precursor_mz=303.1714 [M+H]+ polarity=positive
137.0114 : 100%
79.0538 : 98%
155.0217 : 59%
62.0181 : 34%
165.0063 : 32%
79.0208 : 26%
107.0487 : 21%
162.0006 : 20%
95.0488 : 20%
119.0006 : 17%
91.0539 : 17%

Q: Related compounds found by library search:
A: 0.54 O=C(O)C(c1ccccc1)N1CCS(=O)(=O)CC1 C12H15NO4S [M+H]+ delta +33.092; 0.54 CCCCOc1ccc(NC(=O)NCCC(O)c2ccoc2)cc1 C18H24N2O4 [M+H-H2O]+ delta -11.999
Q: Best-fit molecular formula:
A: C17H22N2O3
Q: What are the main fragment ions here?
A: 91.0539 C7H7+
Q: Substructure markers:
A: 91.0539 = benzyl/tropylium
Q: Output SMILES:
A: O=C(NCCCc1ccccc1)NCCC(O)c1ccoc1
Q: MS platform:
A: Orbitrap ID-X
Q: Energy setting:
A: NCE 60
